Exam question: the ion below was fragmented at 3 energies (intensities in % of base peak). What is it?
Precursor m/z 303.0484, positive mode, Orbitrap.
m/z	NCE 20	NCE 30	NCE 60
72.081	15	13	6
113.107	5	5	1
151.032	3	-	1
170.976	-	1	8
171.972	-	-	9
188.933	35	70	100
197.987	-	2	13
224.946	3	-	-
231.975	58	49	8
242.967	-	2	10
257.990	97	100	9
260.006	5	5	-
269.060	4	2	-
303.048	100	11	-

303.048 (C13H17Cl2N2S+) is most intense at low collision energy but is overtaken by 188.933 (C7H3Cl2S+) at high collision energy.
Adduct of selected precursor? [M+H]+. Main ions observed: 257.990 C11H10Cl2NS+; 231.975 C9H8Cl2NS+; 188.933 C7H3Cl2S+; 72.081 C4H10N+. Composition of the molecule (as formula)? C13H16Cl2N2S. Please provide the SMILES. CCN1CCN(C(=S)c2ccc(Cl)c(Cl)c2)CC1.
